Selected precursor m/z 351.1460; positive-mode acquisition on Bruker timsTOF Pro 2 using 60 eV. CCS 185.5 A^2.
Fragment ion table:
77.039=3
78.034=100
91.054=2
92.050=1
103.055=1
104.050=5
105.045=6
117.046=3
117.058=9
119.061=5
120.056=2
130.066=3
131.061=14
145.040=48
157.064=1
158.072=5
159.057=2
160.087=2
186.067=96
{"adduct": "[M+H]+", "formula": "C19H18N4O3", "smiles": "c1cccnc1-n1ncc(C(=O)Nc2cccc(C(=O)OC)c2C)c1C"}
